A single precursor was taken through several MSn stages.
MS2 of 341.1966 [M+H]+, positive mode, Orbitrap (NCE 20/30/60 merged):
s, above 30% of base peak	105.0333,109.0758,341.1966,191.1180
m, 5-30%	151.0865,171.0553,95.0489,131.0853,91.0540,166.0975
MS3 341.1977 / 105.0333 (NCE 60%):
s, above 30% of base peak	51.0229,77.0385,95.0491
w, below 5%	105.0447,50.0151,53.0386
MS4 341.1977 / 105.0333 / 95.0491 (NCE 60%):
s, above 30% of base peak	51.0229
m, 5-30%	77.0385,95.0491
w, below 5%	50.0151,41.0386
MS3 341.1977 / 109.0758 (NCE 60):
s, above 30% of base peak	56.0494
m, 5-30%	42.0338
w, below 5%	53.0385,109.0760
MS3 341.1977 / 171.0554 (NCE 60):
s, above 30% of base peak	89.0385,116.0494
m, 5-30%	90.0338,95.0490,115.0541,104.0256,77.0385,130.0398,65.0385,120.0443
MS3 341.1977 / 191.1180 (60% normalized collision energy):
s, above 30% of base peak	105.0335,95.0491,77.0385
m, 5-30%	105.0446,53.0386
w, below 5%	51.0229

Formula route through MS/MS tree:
C19H25N4O2+, minus C12H20N4O gives C7H5O+
C19H25N4O2+, minus C13H16N2O2 gives C6H9N2+
C19H25N4O2+, minus C9H18N2O gives C10H7N2O+
C19H25N4O2+, minus C8H10N2O gives C11H15N2O+
formula	C19H24N4O2
smiles	Cc1c(CCC(=O)N2CCN(C(=O)c3ccccc3)CC2)cnn1C
name	1-(4-benzoylpiperazin-1-yl)-3-(1,5-dimethyl-1H-pyrazol-4-yl)propan-1-one
